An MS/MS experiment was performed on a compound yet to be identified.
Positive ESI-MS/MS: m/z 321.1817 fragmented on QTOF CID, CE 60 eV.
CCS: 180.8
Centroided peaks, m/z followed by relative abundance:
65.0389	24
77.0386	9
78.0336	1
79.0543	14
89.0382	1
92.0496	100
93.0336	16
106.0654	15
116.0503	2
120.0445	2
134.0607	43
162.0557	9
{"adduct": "[M+H]+", "formula": "C17H24N2O4", "smiles": "CC(=O)Nc1cccc(C(=O)OCC(=O)N(C(C)C)C(C)C)c1"}
